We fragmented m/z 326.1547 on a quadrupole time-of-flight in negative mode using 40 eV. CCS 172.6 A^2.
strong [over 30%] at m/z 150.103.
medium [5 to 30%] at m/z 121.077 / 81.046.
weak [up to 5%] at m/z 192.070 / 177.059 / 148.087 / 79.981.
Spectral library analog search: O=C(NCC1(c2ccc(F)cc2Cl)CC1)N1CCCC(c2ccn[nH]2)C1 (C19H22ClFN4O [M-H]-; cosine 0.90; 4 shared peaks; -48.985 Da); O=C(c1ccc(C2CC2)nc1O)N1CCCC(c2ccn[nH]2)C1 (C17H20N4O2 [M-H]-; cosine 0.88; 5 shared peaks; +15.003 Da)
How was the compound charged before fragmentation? [M-H]-
Provide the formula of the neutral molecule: C15H25N3O3S
Assigned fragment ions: 150.103 C8H12N3-; 148.087 C8H10N3-; 121.077 C7H9N2-; 81.046 C4H5N2-
Functional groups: sulfonamide; piperidine; pyrazole
What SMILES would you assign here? CC1(C)CCOC1CS(=O)(=O)N1CCCC(c2ccn[nH]2)C1
Q: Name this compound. 1-[(3,3-dimethyloxolan-2-yl)methanesulfonyl]-3-(1H-pyrazol-5-yl)piperidine
